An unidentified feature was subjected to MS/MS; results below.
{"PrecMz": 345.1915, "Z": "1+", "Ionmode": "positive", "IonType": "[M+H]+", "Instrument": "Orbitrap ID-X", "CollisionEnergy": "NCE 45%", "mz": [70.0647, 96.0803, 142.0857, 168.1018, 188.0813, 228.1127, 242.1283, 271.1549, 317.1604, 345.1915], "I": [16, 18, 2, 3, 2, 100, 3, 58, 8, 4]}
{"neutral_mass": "344.1848", "precursor_ion": "C18H25N4O3+", "fragments": "317.1604 C16H21N4O3+, 271.1549 C15H19N4O+, 228.1127 C13H14N3O+, 96.0803 C6H10N+, 70.0647 C4H8N+", "neutral_losses": "C2H4 (ethylene) to 317.1604; C3H6O2 (C3H6O2 (methyl acetate or propionic acid)) to 271.1549", "formula": "C18H24N4O3", "rdbe": "9", "groups": "ester; tertiary amine; benzene ring; piperidine", "smiles": "CCOC(=O)CN1CCC(c2nn(C)c(=O)n2-c2ccccc2)CC1"}
